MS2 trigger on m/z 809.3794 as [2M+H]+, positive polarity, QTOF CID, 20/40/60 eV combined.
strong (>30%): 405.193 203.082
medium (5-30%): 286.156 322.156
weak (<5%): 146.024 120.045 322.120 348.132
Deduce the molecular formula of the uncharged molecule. C23H24N4O3. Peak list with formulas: 405.193 C23H25N4O3+, 286.156 C16H20N3O2+, 203.082 C11H11N2O2+. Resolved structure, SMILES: C1CCCC(c2nc3ccccc3o2)N1C(=O)c1cccc(NC(=O)NC2CC2)c1.
